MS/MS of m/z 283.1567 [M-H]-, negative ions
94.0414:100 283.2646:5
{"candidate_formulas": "C16H20N4O (+0.9 ppm), C12H25FO6 (+1.6 ppm), C8H24N6O3S (+3.2 ppm), C14H25N2O2P (-4.9 ppm), C11H20F4N4 (+5.5 ppm); 17 CHNOPSFCl formulas within 10 ppm", "formula": "C16H20N4O", "fragments": "94.0414 C4H4N3-", "smiles": "CC(C)CC(NC(=O)Nc1cccnn1)c1ccccc1", "instrument": "Bruker timsTOF Pro 2", "collision_energy": "20 eV", "ccs": "186.4"}
